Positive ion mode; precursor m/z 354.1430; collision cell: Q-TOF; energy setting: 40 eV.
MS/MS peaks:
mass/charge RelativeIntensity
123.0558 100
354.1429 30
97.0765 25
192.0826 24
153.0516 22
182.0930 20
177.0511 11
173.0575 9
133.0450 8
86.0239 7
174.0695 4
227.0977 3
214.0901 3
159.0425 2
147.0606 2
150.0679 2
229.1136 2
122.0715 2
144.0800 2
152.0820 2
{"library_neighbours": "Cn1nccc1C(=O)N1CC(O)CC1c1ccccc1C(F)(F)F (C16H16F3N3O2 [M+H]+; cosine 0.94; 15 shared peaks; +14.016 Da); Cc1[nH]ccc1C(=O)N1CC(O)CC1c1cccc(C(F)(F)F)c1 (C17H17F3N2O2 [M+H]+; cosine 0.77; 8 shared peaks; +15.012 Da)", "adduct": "[M+H]+", "neutral_mass": "353.1351", "candidate_formulas": "C11H24Cl2F3N5 (-1.0 ppm), C17H18F3N3O2 (+1.7 ppm), C9H22F3N5O4S (+3.6 ppm), C15H26ClFNO3P (+9.7 ppm); 70 CHNOPSFCl formulas within 10 ppm", "formula": "C17H18F3N3O2", "fragments": "153.0516 C9H7F2+, 123.0558 C6H7N2O+, 97.0765 C5H9N2+", "smiles": "C(=O)(c1cc(C)nn1C)N1CC(O)CC1c1ccccc1C(F)(F)F", "name": "1-(1,3-dimethyl-1H-pyrazole-5-carbonyl)-5-[2-(trifluoromethyl)phenyl]pyrrolidin-3-ol"}
